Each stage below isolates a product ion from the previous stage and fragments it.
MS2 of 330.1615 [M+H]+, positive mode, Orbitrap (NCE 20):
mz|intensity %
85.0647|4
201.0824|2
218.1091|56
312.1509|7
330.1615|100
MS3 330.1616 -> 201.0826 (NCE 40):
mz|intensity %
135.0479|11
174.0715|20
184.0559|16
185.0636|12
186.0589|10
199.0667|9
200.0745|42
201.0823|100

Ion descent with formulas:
C18H21FN3O2+ -(C6H11NO2)-> C12H10FN2+
Give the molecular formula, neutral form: C18H20FN3O2. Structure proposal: O=C(Nc1nn(-c2ccc(F)cc2)c2c1CCC2)C1CCOCC1.
